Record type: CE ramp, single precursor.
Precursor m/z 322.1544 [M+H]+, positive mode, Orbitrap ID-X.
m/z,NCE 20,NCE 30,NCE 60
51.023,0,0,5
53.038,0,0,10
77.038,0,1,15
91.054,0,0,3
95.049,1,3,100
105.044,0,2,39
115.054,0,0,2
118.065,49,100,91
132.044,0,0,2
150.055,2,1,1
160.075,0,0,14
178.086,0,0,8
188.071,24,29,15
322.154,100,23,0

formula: C19H19N3O2
smiles: CC(=NNC(=O)c1cccc(N2CCCC2=O)c1)c1ccccc1
